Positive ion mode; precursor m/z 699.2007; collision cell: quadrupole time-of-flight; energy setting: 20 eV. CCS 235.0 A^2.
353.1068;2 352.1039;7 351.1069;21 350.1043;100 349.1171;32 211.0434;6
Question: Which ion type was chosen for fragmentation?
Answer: [2M+H]+
Question: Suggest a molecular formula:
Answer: C15H18F3NO3S
